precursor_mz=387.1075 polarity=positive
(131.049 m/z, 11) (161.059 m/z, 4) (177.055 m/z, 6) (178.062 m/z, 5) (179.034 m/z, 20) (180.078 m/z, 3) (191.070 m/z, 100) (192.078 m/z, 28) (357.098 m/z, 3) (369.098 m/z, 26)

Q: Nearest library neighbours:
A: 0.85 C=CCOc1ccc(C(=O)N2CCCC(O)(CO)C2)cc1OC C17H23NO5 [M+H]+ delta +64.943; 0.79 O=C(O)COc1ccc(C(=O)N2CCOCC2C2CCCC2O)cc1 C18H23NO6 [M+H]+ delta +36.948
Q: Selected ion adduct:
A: [M+H]+
Q: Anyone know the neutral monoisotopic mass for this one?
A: 386.1002
Q: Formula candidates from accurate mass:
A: C20H18O8 (+0.1 ppm), C13H24ClFN4O2S2 (-2.8 ppm), C13H21ClF2N4O3S (+2.9 ppm); 87 CHNOPSFCl formulas within 5 ppm
Q: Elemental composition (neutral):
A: C20H18O8
Q: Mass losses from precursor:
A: H2O (water) to 369.098
Q: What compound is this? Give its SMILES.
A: COc1cc(C2Oc3cc4oc(=O)ccc4cc3OC2CO)cc(OC)c1O
Q: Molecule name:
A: Moluccanin
Q: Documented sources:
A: Aleurites moluccanus
Q: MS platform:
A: Orbitrap ID-X
Q: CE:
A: 30% (normalized)
